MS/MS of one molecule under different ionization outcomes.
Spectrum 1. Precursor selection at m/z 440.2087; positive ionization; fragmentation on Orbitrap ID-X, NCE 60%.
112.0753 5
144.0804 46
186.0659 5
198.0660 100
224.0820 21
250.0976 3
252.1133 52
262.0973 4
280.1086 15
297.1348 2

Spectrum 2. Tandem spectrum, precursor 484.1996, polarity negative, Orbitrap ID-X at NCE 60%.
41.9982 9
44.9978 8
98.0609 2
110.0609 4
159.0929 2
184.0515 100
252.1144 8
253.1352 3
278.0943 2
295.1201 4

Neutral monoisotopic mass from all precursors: 439.2014 from 440.2087 as [M+H]+, 439.2014 from 484.1996 as [M+HCOO]-.
{"formula": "C26H25N5O2", "fragments": "from the [M+HCOO]- precursor, 295.1201 C16H15N4O2-; 252.1144 C15H14N3O-; 184.0515 C10H6N3O-; 110.0609 C6H8NO-; 41.9982 CNO-", "smiles": "O=C(NCCc1c[nH]c2ccccc12)C1CCN(c2ncnc3c2oc2ccccc23)CC1"}
